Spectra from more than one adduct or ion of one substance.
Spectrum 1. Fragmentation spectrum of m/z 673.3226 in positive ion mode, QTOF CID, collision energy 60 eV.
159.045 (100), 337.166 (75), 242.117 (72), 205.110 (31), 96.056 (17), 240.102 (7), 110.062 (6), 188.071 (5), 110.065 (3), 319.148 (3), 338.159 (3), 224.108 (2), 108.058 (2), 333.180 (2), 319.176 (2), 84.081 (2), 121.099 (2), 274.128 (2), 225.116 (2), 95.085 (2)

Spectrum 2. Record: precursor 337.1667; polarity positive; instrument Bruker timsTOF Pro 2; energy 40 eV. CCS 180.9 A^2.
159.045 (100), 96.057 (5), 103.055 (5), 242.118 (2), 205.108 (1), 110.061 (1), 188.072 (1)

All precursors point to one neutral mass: 336.1577 from 673.3226 as [2M+H]+; 336.1594 from 337.1667 as [M+H]+.
{"formula": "C19H20N4O2", "fragments": "from the [M+H]+ precursor, 159.045 C10H7O2+; 103.055 C8H7+; 96.057 C4H6N3+", "smiles": "n1cccc(NC2CCN(C(=O)c3cc4cccc(C)c4o3)CC2)n1"}
